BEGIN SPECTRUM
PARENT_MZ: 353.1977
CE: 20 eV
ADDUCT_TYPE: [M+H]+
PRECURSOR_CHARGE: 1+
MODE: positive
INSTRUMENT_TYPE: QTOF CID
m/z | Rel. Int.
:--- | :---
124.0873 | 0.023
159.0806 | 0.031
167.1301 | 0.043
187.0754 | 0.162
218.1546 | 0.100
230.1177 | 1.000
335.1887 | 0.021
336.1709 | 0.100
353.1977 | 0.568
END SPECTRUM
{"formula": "C20H24N4O2", "precursor_ion": "C20H25N4O2+", "fragments": "336.1709 C20H22N3O2+; 230.1177 C14H16NO2+; 187.0754 C12H11O2+; 167.1301 C8H15N4+; 159.0806 C11H11O+", "smiles": "N1(C(=O)Cc2coc3c(C)c(C)ccc23)CCNCC1c1cnn(C)c1"}
